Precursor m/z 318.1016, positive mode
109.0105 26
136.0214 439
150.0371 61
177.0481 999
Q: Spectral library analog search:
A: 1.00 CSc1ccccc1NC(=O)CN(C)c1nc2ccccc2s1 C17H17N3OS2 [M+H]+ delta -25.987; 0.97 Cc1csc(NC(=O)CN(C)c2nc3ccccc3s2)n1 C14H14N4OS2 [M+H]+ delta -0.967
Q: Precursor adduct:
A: [M+H]+
Q: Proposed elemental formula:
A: C14H15N5O2S
Q: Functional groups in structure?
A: amide; benzene ring; thiazole
Q: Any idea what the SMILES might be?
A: Cc1noc(CNC(=O)CN(C)c2nc3ccccc3s2)n1
Q: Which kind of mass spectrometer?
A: Orbitrap ID-X
Q: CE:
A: 60% (normalized)
